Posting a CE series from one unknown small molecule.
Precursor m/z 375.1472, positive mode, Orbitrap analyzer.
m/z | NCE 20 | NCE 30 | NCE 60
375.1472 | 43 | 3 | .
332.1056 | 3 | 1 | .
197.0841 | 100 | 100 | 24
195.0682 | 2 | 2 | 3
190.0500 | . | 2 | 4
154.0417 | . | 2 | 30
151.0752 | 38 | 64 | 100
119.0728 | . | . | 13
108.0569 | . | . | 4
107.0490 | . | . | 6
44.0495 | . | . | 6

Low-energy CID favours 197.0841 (C10H14ClN2+), whereas high-energy CID favours 151.0752 (C9H11O2+).
How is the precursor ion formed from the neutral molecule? [M+H]+. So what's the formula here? C20H23ClN2O3. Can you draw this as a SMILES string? O(C)c1ccc(CC(=O)N2CCN(c3ccc(Cl)cc3)CC2)cc1OC.
